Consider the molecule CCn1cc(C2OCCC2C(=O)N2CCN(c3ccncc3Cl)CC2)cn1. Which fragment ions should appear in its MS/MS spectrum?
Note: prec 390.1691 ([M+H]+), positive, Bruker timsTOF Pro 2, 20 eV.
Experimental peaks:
- big peaks (over 30%): 390.170 [C19H25ClN5O2+] 224.059 [C10H11ClN3O+] 294.101 [C14H17ClN3O2+]
- mid-size peaks (5 to 30%): 196.064 [C9H11ClN3+] 198.080 [C9H13ClN3+]
- small peaks (up to 5%): 193.098 [C10H13N2O2+]
